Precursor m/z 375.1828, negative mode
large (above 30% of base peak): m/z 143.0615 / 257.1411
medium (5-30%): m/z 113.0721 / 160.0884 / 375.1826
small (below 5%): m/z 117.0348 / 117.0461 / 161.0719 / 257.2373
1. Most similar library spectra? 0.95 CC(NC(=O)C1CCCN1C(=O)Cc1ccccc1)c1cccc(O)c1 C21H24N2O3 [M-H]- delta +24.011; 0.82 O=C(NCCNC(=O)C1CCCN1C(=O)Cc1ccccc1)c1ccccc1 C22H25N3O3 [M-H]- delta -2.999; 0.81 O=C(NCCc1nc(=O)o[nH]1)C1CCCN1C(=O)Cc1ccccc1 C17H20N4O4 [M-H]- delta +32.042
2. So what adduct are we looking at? [M-H]-
3. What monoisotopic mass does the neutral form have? 376.1899
4. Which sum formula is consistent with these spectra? C22H24N4O2
5. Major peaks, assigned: 257.1411 C14H17N4O-, 160.0884 C9H10N3-, 143.0615 C9H7N2-, 117.0461 C7H5N2-, 113.0721 C5H9N2O-
6. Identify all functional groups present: amide; benzene ring; pyrrolidine; imidazole
7. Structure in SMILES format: CC(NC(=O)C1CCCN1C(=O)Cc1ccccc1)c1nc2ccccc2[nH]1
8. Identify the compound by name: N-[1-(1H-1,3-benzodiazol-2-yl)ethyl]-1-(2-phenylacetyl)pyrrolidine-2-carboxamide
9. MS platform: Bruker timsTOF Pro 2
10. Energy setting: 20/40/60 eV combined
11. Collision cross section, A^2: 194.6
